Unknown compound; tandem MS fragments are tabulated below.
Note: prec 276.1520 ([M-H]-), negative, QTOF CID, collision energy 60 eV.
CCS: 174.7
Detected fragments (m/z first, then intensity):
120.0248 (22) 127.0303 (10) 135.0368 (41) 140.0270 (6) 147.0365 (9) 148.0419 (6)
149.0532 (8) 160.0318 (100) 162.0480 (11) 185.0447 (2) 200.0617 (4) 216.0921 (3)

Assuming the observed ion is [M-H]-, M is 276.1520 + 1.0073 = 277.1593 Da.
At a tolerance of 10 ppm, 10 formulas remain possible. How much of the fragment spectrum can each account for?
C15H20FN3O +0.9 ppm, 95%
C18H19N3 +5.0 ppm, 60%
C14H25ClFNO -5.8 ppm, 27%
C10H23N5O2S +7.3 ppm, 89%
Assigned: C15H20FN3O; ppm error +0.9; rings + double bonds 7.
Annotated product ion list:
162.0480 C8H5FN3-, loss of C7H14O
160.0318 C8H3FN3-, loss of C7H16O
149.0532 C8H6FN2-, loss of C7H13NO
147.0365 C8H4FN2-, loss of C7H15NO
127.0303 C8H3N2-, loss of C7H16FNO
Cleavage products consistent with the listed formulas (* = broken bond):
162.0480 *Nc1ncnc2ccc(F)cc12
160.0318 *Nc1ncnc2ccc(F)cc12
149.0532 *c1ncnc2ccc(F)cc12
147.0365 *c1ncnc2ccc(F)cc12
Candidate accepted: Fc1ccc2ncnc(NC(C(C)C)C(C)(C)O)c2c1, C15H20FN3O.
Record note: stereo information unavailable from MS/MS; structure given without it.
